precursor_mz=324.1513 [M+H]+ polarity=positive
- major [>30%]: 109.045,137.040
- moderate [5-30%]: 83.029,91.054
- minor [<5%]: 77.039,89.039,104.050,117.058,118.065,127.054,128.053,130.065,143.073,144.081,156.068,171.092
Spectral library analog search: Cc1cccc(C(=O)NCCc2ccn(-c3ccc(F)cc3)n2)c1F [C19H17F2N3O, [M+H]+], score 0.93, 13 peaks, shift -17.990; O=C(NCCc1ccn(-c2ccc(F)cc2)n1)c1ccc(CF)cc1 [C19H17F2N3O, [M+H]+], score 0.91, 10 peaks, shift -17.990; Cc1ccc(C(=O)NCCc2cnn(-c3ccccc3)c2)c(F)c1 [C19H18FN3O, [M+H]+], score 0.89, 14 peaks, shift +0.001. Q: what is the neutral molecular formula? C19H18FN3O. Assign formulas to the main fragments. 171.092 C11H11N2+; 137.040 C8H6FO+; 109.045 C7H6F+; 91.054 C7H7+; 89.039 C7H5+; 77.039 C6H5+. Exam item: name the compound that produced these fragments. 2-fluoro-3-methyl-N-[2-(1-phenyl-1H-pyrazol-3-yl)ethyl]benzamide. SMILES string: Cc1cccc(C(=O)NCCc2ccn(-c3ccccc3)n2)c1F. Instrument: Bruker timsTOF Pro 2. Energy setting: 60 eV. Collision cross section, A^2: 175.9.
